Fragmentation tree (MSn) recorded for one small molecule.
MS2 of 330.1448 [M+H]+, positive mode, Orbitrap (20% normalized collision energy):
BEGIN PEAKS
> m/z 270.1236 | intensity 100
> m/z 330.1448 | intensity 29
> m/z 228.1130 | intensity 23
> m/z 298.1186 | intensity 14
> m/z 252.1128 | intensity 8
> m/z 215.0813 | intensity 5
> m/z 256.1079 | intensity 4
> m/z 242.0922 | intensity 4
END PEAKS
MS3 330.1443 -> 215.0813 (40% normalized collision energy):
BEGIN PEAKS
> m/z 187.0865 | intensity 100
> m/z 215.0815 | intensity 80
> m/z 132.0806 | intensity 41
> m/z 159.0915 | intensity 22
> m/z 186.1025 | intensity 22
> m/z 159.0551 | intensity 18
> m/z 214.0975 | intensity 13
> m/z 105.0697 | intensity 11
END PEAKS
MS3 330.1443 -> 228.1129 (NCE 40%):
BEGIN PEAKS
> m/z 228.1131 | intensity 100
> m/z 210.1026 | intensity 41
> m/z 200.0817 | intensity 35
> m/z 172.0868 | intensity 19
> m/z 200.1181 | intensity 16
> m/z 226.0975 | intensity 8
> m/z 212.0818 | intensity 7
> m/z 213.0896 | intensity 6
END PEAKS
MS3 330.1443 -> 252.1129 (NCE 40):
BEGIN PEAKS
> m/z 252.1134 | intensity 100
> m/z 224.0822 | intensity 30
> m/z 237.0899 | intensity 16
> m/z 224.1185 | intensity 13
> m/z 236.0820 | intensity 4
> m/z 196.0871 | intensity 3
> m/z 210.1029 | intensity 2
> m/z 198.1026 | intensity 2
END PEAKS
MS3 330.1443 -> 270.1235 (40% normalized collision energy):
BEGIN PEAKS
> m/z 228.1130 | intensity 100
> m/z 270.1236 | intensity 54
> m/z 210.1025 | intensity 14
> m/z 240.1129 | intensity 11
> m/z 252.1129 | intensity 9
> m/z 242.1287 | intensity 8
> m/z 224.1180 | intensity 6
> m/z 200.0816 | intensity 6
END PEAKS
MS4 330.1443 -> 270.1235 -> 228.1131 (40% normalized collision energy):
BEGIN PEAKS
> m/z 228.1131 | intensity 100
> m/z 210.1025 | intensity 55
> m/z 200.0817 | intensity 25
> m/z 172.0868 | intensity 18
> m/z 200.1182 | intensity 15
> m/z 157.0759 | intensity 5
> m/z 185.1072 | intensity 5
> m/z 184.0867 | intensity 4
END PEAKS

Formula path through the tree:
C17H20N3O4+ -(C5H9NO2)-> C12H11N2O2+
C17H20N3O4+ -(C4H6O3)-> C13H14N3O+
C17H20N3O4+ -(C2H6O3)-> C15H14N3O+
C17H20N3O4+ -(C2H4O2)-> C15H16N3O2+ -(C2H2O)-> C13H14N3O+
Q: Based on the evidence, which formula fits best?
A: C17H19N3O4
Q: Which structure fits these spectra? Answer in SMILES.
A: COCC(=O)N1CCCc2ccc(NC(=O)c3cc(C)on3)cc21
